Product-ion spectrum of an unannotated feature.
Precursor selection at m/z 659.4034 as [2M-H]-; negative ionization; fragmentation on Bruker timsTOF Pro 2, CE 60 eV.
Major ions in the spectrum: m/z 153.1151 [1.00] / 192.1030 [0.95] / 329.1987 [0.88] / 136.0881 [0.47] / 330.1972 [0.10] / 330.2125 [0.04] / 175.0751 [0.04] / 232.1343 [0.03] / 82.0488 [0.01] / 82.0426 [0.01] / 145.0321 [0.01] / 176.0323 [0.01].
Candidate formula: C18H26N4O2
Deduced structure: COc1cccc(C(C)CC(=O)NC(c2nnc(C)[nH]2)C(C)C)c1
